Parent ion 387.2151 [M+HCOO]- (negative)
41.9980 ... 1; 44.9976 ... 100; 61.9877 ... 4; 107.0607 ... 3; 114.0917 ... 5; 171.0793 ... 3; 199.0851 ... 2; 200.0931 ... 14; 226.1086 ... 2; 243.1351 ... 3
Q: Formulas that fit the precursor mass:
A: C18H26N6O (+0.3 ppm), C10H30N8O3S (+2.2 ppm), C23H28F2 (+2.9 ppm), C15H32F2N2O2S (+4.8 ppm); 13 CHNOPSFCl formulas within 5 ppm
Q: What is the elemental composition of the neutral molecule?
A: C18H26N6O
Q: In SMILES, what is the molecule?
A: CCC(CC)C(=O)NCCNc1ccc(Nc2cccc(C)n2)nn1
Q: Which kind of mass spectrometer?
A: Orbitrap ID-X
Q: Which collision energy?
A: NCE 60
